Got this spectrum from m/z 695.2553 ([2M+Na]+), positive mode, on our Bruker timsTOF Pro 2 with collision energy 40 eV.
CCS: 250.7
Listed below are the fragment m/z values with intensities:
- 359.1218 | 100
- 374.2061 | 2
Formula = C16H20N2O6
